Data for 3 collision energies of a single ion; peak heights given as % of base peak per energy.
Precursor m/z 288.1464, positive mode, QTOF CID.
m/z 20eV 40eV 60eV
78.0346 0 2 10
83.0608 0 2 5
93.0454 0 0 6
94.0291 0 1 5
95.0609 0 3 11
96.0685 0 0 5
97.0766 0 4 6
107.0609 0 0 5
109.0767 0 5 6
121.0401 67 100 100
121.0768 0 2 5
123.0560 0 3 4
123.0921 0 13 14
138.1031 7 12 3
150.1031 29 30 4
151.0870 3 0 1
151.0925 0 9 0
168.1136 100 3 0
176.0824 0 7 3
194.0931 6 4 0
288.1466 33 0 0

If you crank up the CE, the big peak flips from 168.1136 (C8H14N3O+) to 121.0401 (C6H5N2O+).
adduct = [M+H]+
formula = C14H17N5O2
name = 3-[(2S,3S)-2-(1-methyl-1H-imidazol-2-yl)oxolan-3-yl]-1-(pyridin-3-yl)urea
smiles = Cn1ccnc1C1OCCC1NC(=O)Nc1cccnc1
